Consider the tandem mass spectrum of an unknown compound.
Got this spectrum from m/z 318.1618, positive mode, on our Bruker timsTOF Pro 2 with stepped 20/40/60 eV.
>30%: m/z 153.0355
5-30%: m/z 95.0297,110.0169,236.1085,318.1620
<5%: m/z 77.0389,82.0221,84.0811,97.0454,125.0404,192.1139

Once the [M+H]+ adduct is accounted for, M = 318.1618 - 1.0073 = 317.1545 Da.
formula_candidates=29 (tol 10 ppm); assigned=C17H20FN3O2; error=+1.8 ppm; rdbe=9
So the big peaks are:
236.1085 C13H15FNO2+, loss of C4H6N2
153.0355 C8H6FO2+, loss of C9H15N3
95.0297 C6H4F+, loss of C11H17N3O2
77.0389 C6H5+, loss of C11H16FN3O2; phenyl
The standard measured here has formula C17H20FN3O2 and structure COc1ccc(C(=O)N2CCCC(n3cc(C)cn3)C2)c(F)c1.
